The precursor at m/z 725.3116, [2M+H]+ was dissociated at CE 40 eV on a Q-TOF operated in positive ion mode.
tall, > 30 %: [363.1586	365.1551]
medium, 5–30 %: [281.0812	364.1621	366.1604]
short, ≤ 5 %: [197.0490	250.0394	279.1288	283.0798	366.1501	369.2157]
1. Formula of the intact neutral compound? C18H23ClN4O2
2. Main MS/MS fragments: 363.1586 C18H24ClN4O2+
